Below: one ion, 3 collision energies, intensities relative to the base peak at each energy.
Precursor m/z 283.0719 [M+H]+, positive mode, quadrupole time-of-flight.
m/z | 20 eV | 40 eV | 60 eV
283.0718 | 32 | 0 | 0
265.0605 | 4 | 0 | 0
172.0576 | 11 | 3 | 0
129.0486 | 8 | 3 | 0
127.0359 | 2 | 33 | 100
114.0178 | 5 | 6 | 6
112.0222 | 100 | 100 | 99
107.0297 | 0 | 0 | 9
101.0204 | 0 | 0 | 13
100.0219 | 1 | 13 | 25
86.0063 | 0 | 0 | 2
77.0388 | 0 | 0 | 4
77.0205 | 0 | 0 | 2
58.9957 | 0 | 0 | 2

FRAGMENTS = 172.0576 C8H8F2NO+, 127.0359 C7H5F2+, 100.0219 C4H6NS+
FORMULA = C13H12F2N2OS
SMILES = O=C(Cc1c(F)cccc1F)NCCc1nccs1
